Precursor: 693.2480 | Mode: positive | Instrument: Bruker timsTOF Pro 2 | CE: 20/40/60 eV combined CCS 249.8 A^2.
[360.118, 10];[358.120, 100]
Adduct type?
[2M+Na]+
Write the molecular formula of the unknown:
C16H21N3O3S
